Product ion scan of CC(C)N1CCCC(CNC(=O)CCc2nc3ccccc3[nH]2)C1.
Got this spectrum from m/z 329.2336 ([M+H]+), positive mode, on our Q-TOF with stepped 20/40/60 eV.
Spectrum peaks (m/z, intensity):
                   MZ    relative abundance
-------------------------------------------
              86.0975                     2
              98.0978                     3
             131.0615                    32
             138.1282                     2
             140.1441                     7
             145.0767                    11
             157.1703                     7
             173.0719                    57
             175.0875                     4
             329.2340                   100
CCS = 173.7
